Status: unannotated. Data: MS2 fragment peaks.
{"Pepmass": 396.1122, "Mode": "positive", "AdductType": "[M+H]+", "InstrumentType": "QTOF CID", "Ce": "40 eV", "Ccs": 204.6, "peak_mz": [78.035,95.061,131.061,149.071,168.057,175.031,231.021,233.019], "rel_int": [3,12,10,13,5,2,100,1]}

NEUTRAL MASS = 395.1037
FORMULA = C21H18ClN3O3
RDBE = 14
GROUPS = amide; benzene ring; pyridine; aryl chloride
SMILES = C(CNC(=O)c1ccc(Oc2cccc(Cl)c2)cc1)C(=O)Nc1ccccn1
NAME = 3-{[4-(3-chlorophenoxy)phenyl]formamido}-N-(pyridin-2-yl)propanamide
